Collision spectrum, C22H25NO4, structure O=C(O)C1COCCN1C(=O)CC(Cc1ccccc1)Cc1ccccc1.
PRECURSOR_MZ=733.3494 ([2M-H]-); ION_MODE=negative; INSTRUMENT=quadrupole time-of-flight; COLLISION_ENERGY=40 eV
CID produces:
S above 30% of base peak at m/z 253.124 / 366.171.
M 5-30% at m/z 130.051.
W below 5% at m/z 235.113 / 322.180.
